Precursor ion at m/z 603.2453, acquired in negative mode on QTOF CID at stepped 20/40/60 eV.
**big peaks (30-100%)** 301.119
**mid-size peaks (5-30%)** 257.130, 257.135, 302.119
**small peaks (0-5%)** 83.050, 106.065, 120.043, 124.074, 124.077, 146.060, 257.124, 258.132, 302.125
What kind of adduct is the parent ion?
[2M-H]-
What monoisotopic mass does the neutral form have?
302.1267
What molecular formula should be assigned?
C16H18N2O4
RDBE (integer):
9
Identify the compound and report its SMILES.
Cc1noc(C)c1CCCNC(=O)c1cccc(C(=O)O)c1
Name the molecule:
3-{[3-(3,5-dimethyl-1,2-oxazol-4-yl)propyl]carbamoyl}benzoic acid
